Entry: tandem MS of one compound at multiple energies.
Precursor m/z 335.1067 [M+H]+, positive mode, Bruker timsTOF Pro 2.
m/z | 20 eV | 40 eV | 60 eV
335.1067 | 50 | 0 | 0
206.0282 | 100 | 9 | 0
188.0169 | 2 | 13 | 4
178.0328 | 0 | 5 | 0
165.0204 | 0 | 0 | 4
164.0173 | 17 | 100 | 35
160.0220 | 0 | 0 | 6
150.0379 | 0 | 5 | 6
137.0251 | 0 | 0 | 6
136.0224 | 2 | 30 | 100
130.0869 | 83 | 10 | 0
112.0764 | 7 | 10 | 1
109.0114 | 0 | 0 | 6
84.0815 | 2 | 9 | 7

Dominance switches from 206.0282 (C10H8NO2S+) to 136.0224 (C7H6NS+) across the collision energy range.
Which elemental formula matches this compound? C16H18N2O4S. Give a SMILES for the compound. CC1(C(=O)O)CCN(C(=O)CC2Sc3ccccc3NC2=O)C1. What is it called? 3-methyl-1-[2-(3-oxo-3,4-dihydro-2H-1,4-benzothiazin-2-yl)acetyl]pyrrolidine-3-carboxylic acid.
